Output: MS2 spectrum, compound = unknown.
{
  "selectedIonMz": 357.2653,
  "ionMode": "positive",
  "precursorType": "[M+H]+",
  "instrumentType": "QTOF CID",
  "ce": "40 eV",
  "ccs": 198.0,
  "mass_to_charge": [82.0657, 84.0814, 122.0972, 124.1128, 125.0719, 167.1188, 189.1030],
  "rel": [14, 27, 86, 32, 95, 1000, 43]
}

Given [M+H]+, one obtains M = 357.2653 - 1.0073 = 356.2580 Da.
Searched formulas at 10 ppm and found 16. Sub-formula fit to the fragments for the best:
C21H32N4O +1.2 ppm, 100%
C18H33FN4O2 -2.1 ppm, 97%
C19H37N2O2P -3.5 ppm, 97%
C20H37ClN2O -4.0 ppm, 97%
C18H36N4OS -8.3 ppm, 97%
Fragment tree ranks C21H32N4O first (+1.2 ppm, RDBE 8).
How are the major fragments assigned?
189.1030 C11H13N2O+, loss of C10H20N2
167.1188 C9H15N2O+, loss of C12H18N2
125.0719 C6H9N2O+, loss of C15H24N2
124.1128 C8H14N+, loss of C13H19N3O
122.0972 C8H12N+, loss of C13H21N3O
Interpreted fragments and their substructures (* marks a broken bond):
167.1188 *C(=O)NCC1CCN(C2CC2)C1
124.1128 *CC1CCN(C2CC2)C1
122.0972 *CC1CCN(C2CC2)C1
Identified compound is N-[(1-cyclopropylpyrrolidin-3-yl)methyl]-4-[(3-methylphenyl)amino]piperidine-1-carboxamide; C21H32N4O; Cc1cccc(NC2CCN(C(=O)NCC3CCN(C4CC4)C3)CC2)c1
